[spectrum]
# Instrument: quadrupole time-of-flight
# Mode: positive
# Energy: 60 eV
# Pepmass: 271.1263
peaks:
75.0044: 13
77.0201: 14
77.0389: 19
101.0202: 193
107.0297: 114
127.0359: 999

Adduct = [M+H]+
Formula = C13H16F2N2O2
Smiles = COC1CC(C(N)=O)N(Cc2ccc(F)c(F)c2)C1
